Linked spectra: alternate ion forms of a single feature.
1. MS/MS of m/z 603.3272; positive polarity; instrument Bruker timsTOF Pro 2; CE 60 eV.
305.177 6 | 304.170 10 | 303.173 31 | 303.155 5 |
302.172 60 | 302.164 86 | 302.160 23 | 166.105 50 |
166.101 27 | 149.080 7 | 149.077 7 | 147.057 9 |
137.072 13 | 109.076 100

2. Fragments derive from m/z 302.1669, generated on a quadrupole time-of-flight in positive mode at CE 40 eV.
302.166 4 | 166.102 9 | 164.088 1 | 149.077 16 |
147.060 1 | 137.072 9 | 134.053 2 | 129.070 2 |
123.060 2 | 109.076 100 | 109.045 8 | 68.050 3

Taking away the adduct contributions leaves 301.1600 from 603.3272 as [2M+H]+; 301.1596 from 302.1669 as [M+H]+.
Neutral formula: C17H20FN3O
Key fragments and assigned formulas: from the [2M+H]+ precursor, 166.101 C10H13FN+, 149.077 C10H10F+, 109.076 C6H9N2+
Chemical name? 2-(3,5-dimethyl-1H-pyrazol-4-yl)-1-(6-fluoro-1-methyl-1,2,3,4-tetrahydroisoquinolin-2-yl)ethan-1-one
Top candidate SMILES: Cc1n[nH]c(C)c1CC(=O)N1CCc2cc(F)ccc2C1C
